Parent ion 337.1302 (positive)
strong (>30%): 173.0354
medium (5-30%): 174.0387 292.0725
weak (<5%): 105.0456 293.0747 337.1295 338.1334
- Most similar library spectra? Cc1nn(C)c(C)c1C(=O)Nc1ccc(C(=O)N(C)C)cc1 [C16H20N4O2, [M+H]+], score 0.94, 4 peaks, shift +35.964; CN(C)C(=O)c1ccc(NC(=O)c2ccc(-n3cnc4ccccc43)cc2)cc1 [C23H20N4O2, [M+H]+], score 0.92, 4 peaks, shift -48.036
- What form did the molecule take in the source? [M+H]+
- Monoisotopic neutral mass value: 336.1222
- Which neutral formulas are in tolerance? C18H16N4O3 (+2.0 ppm), C9H21N8O2PS (-4.9 ppm), C16H15F3N4O (+9.3 ppm); 67 CHNOPSFCl formulas within 10 ppm
- What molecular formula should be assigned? C18H16N4O3
- What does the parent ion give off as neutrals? C2H7N (dimethylamine or ethylamine) to 292.0725
- Suggested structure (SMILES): O=C(Nc1cccc(C(=O)N(C)C)c1)c1cnc2ccccn2c1=O
- MS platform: Bruker timsTOF Pro 2
- Energy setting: 20 eV
- CCS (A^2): 182.7
